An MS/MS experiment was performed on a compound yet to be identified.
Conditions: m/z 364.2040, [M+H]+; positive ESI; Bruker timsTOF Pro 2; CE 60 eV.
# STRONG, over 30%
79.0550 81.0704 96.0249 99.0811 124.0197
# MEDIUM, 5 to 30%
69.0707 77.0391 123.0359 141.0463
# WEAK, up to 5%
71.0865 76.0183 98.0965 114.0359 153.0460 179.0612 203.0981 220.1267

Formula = C19H26FN3O3
Smiles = CC1(C(=O)NCC2CCCC2NC(=O)c2ccc(F)cn2)CCOCC1
